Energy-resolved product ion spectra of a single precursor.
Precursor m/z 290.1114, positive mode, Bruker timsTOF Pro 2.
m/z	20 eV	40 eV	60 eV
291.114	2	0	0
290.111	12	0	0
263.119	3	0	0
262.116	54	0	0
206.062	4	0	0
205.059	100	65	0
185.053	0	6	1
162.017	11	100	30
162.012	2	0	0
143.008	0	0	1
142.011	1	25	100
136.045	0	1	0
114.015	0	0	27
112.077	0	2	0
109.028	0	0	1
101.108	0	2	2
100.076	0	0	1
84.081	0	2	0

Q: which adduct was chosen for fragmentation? [M+H]+. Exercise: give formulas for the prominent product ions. 262.116 C11H15F3N3O+, 205.059 C8H8F3N2O+, 162.017 C6H3F3NO+, 114.015 C5H2F2N+. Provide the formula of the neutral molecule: C12H14F3N3O2. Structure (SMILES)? CC1(C)C(=O)NCCN1C(=O)c1c[nH]c(C(F)(F)F)c1. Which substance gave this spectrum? 3,3-dimethyl-4-[5-(trifluoromethyl)-1H-pyrrole-3-carbonyl]piperazin-2-one.
